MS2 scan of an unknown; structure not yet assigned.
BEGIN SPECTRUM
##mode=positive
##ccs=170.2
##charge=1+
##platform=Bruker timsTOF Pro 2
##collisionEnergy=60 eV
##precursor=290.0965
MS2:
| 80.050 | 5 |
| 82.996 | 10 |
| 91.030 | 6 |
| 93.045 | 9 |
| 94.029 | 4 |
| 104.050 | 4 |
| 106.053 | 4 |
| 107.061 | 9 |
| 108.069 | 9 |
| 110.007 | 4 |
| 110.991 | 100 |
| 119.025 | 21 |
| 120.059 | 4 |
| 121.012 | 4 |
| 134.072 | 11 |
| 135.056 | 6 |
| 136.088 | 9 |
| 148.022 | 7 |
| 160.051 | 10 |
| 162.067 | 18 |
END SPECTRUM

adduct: [M+H]+
formula: C14H15N3O2S
smiles: O=C(Nc1ccc(N2CCOCC2)nc1)c1cccs1
